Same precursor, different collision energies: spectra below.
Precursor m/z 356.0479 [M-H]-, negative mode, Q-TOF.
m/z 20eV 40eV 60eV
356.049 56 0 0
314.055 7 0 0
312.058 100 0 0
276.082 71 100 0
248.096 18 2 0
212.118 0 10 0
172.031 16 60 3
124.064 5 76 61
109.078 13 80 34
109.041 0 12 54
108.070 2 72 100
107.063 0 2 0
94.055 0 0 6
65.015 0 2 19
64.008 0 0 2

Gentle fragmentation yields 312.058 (C13H15ClN3O2S-) as the main ion, while stronger fragmentation makes 108.070 (C6H8N2-) the main ion.
Formula: C14H16ClN3O4S
Smiles: Cc1cc(Cl)c(C(=O)O)cc1NS(=O)(=O)c1c[nH]c(C(C)C)n1
